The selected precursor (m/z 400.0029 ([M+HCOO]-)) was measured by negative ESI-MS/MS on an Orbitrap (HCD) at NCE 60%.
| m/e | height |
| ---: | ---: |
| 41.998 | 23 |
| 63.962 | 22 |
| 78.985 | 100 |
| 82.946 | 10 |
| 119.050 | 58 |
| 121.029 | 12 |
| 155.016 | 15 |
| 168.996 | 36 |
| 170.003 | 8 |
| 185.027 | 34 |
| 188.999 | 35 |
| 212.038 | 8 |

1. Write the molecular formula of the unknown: C12H15Cl2NO5S
2. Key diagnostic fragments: 41.998 = cyanate
3. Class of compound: Benzenoids > Benzene and substituted derivatives > Benzenesulfonyl compounds
4. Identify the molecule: thiamphenicol
5. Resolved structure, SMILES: CS(=O)(=O)c1ccc(C(O)C(CO)NC(=O)C(Cl)Cl)cc1
